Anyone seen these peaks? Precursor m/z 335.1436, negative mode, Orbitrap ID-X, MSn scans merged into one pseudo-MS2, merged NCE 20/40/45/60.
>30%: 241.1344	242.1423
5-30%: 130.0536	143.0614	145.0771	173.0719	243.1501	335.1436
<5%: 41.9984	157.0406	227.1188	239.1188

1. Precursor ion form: [M-H]-
2. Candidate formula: C17H24N2O3S
3. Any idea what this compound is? N-[1-(ethanesulfonyl)-1,2,3,4-tetrahydroquinolin-7-yl]cyclopentanecarboxamide
4. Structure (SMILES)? CCS(=O)(=O)N1CCCc2ccc(NC(=O)C3CCCC3)cc21
